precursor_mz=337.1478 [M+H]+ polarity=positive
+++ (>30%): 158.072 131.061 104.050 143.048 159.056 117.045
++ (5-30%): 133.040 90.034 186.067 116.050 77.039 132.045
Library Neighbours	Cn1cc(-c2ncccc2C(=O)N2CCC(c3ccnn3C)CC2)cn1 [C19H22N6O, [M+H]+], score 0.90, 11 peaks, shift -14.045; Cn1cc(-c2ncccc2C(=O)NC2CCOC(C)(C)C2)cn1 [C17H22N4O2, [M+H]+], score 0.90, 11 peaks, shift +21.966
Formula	C16H18F2N4O2
Fragments	186.067 C10H8N3O+, 159.056 C9H7N2O+, 158.072 C9H8N3+, 132.045 C8H6NO+, 131.061 C8H7N2+, 117.045 C7H5N2+, 90.034 C6H4N+
Smiles	Cn1cc(-c2ncccc2C(=O)N2CCC(COC(F)F)C2)cn1
Instrument	Bruker timsTOF Pro 2
Collision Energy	60 eV
Ccs	173.7
